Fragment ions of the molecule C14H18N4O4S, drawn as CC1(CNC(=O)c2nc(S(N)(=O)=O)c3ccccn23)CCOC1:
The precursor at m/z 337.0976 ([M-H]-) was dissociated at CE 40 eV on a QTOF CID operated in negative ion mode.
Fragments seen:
strong (over 30%):
77.9663 117.0454
medium (5 to 30%):
196.0189
weak (up to 5%):
78.9738 103.9682
